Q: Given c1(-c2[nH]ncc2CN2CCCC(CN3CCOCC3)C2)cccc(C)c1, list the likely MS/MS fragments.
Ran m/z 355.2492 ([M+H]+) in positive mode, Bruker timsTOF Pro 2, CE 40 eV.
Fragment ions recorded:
98.097:169[C6H12N+] 100.076:61[C5H10NO+] 130.066:53 144.081:160 154.066:60[C11H8N+] 156.069:42[C10H8N2+] 171.092:999[C11H11N2+] 185.165:277[C10H21N2O+]
